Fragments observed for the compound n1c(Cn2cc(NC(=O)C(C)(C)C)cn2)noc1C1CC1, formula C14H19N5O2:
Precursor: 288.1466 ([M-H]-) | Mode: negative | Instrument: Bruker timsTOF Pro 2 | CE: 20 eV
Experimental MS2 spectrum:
(109.041, 82%)
(166.097, 4%)
(175.062, 12%)
(190.037, 12%)
(193.109, 8%)
(231.076, 24%)
(261.136, 36%)
(288.147, 100%)
Collision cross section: 177.8
